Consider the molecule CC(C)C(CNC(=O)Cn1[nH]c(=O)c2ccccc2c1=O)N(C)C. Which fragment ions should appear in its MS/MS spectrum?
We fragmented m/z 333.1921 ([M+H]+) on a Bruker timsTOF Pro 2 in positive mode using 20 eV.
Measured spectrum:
333.1928 <100> C17H25N4O3+ | 288.1347 <60> C15H18N3O3+ | 203.0457 <53> C10H7N2O3+ | 171.1497 <18> C9H19N2O+ | 220.0724 <14> C10H10N3O3+ | 175.0507 <3> C9H7N2O2+
CCS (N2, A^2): 183.6
